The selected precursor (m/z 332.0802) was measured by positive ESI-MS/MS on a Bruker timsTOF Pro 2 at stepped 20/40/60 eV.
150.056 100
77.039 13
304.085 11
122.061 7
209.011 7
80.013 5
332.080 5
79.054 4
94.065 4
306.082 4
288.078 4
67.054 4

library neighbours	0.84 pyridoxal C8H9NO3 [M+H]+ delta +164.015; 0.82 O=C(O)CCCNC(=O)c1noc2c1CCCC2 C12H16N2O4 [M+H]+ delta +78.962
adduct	[M+H]+
candidate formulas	C16H14ClN3O3 (+1.7 ppm), C12H20Cl2FNO4 (-7.3 ppm), C8H19FN5O2PS2 (+8.3 ppm), C9H19ClN3O6P (+8.8 ppm), C13H15ClF5NO (-10.0 ppm); 76 CHNOPSFCl formulas within 10 ppm
formula	C16H14ClN3O3
precursor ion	C16H15ClN3O3+
fragments	304.085 C15H15ClN3O2+, 122.061 C7H8NO+, 77.039 C6H5+
smiles	COc1c(Cl)cccc1-c1noc(-c2noc3c2CCCC3)n1
